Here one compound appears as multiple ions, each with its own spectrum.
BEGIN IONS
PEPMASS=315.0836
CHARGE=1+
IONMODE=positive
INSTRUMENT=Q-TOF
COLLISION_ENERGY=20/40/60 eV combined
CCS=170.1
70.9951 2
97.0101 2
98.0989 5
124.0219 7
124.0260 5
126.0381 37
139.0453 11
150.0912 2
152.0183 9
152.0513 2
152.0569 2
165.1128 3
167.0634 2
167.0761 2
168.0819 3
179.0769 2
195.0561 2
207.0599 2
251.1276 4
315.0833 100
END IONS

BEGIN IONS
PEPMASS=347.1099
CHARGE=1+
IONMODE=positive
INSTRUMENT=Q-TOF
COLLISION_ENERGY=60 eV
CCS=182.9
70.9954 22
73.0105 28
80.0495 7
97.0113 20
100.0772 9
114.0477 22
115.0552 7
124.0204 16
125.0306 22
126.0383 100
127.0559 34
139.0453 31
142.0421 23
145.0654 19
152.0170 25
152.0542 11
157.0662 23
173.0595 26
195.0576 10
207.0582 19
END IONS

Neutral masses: 346.1025 from 315.0836 as [M+H-CH3OH]+; 346.1026 from 347.1099 as [M+H]+.
- Formula: C14H22N2O4S2
- Assign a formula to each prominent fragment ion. from the [M+H]+ precursor, 152.0170 C7H6NOS+, 139.0453 C7H9NS+, 126.0383 C6H8NS+, 73.0105 C3H5S+, 70.9954 C3H3S+
- Can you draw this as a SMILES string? COC(C)c1nc(C)c(C(=O)N2CCS(=O)(=O)C(C)(C)C2)s1
